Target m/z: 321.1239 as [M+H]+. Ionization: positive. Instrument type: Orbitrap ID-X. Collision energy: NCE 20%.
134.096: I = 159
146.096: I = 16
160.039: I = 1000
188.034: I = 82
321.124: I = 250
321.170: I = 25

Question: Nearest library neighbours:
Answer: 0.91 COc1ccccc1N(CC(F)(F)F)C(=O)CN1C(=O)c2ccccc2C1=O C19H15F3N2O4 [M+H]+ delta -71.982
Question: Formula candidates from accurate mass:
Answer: C11H18ClFN6O2 (+0.8 ppm), C19H16N2O3 (+1.7 ppm), C9H23ClFN4O3P (-4.4 ppm); 30 CHNOPSFCl formulas within 5 ppm
Question: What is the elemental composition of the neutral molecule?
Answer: C19H16N2O3
Question: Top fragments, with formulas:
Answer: 188.034 C10H6NO3+, 160.039 C9H6NO2+, 134.096 C9H12N+
Question: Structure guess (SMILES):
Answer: O=C1c2ccccc2C(=O)N1CC(=O)N1CCCc2ccccc21
